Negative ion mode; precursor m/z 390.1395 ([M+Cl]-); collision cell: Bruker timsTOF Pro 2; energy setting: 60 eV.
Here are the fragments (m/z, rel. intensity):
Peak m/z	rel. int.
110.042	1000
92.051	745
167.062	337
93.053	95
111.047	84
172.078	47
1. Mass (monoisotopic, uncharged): 355.1696
2. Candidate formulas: C20H22FN3O2 (+1.4 ppm), C23H21N3O (+4.6 ppm), C12H27ClFN7S (-5.7 ppm), C15H31ClNO4P (+6.1 ppm); 47 CHNOPSFCl formulas within 10 ppm
3. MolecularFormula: C20H22FN3O2
4. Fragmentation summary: 110.042 C6H5FN-
5. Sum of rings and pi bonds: 11
6. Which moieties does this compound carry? amide, tertiary amine, benzene ring, piperidine, aryl fluoride
7. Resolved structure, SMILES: O=C(CN1CCC(C(=O)Nc2ccccc2)CC1)Nc1ccc(F)cc1
